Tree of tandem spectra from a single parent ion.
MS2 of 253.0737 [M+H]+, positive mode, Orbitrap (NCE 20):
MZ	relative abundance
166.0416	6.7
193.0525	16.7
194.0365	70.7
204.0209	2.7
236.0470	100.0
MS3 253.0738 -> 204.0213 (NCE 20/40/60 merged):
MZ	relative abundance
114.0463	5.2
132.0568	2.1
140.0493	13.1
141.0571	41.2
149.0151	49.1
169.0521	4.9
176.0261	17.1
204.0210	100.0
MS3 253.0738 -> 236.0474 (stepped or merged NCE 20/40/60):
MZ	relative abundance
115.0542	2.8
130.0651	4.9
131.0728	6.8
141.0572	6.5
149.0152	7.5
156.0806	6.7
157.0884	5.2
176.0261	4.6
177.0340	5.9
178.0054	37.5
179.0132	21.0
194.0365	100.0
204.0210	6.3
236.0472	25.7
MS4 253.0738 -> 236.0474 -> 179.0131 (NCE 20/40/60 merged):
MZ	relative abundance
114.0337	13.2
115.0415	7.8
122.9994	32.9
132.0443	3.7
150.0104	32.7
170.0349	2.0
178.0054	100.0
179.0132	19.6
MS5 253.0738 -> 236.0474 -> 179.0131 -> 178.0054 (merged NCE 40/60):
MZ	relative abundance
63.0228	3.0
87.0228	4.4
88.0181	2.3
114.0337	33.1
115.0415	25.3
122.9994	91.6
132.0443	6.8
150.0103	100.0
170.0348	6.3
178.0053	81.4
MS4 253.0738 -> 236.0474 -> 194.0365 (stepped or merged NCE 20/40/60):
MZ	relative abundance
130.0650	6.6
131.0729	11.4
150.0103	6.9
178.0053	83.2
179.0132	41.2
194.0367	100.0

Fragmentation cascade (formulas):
C12H14ClN2O2+ -(CH7NO)-> C11H7ClNO+
C12H14ClN2O2+ -(H3N)-> C12H11ClNO2+ -(C2H2O)-> C10H9ClNO+
Top-ranked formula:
C12H13ClN2O2
Putative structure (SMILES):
c1ccc(Cl)c2[nH]cc(CC(N)C(=O)OC)c12
